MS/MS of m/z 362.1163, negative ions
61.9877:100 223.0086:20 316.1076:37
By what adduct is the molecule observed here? [M+Cl]-. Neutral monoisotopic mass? 327.1471. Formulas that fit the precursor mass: C17H23F2NOS (+0.2 ppm), C19H21NO4 (-0.5 ppm), C13H27Cl2N3O2 (-3.5 ppm), C20H22FNS (+3.7 ppm), C12H18F5N5 (-4.1 ppm); 22 CHNOPSFCl formulas within 5 ppm. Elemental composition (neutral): C19H21NO4. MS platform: Orbitrap ID-X. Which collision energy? 30% (normalized).
